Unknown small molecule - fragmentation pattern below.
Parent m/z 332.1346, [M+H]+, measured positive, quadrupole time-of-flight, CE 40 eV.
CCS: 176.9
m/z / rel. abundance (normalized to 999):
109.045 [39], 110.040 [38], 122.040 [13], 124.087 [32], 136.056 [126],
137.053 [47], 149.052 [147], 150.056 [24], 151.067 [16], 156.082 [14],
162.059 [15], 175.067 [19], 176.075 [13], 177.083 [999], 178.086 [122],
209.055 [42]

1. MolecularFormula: C16H18FN5S
2. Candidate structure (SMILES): C=CCn1c(C)nnc1SCc1nc2cc(F)ccc2n1CC
3. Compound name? 1-ethyl-5-fluoro-2-({[5-methyl-4-(prop-2-en-1-yl)-4H-1,2,4-triazol-3-yl]sulfanyl}methyl)-1H-1,3-benzodiazole
